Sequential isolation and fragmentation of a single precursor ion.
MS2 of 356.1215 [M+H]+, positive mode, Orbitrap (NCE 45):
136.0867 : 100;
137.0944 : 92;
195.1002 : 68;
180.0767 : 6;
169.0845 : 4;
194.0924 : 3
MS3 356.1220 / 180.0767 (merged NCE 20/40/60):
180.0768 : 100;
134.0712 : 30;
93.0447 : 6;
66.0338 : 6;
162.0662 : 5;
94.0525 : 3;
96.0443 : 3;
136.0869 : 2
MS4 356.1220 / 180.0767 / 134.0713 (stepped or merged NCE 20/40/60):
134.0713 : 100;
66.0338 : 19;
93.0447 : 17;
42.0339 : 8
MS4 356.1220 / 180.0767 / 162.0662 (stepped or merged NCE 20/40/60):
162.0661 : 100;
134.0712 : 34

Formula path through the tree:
C16H17F3N3O3+, minus C8H7F3O gives C8H10N3O2+, minus CH2O2 gives C7H8N3+
C16H17F3N3O3+, minus C8H7F3O gives C8H10N3O2+, minus H2O gives C8H8N3O+
{"formula": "C16H16F3N3O3", "smiles": "COC(=O)C1CCc2nnc(COc3cccc(C(F)(F)F)c3)n2C1"}
